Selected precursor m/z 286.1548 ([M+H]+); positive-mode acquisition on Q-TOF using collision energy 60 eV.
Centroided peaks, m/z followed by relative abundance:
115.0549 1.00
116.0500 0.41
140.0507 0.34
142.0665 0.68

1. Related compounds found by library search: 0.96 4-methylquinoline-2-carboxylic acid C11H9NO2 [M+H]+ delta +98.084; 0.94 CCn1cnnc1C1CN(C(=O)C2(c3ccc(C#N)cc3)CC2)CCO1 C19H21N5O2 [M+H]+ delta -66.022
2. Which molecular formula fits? C16H19N3O2
3. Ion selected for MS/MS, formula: C16H20N3O2+
4. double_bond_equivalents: 9
5. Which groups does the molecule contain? amide; benzene ring; pyridine
6. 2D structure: CCCC(NC(=O)c1nccc2c(C)cccc12)C(N)=O
7. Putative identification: (2S)-2-[(5-methylisoquinolin-1-yl)formamido]pentanamide
